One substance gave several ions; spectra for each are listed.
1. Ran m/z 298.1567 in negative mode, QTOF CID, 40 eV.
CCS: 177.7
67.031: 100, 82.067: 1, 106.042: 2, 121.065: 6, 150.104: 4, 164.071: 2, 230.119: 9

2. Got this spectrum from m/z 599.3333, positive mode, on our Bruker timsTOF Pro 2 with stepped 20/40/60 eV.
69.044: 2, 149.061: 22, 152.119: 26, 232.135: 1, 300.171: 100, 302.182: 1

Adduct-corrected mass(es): 299.1640 from 298.1567 as [M-H]-; 299.1630 from 599.3333 as [2M+H]+.
1. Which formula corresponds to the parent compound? C17H21N3O2
2. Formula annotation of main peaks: from the [2M+H]+ precursor, 300.171 C17H22N3O2+; 152.119 C8H14N3+; 149.061 C9H9O2+
3. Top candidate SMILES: CCc1ccc(C(=O)N2CCC(n3ccnc3)CC2)c(O)c1
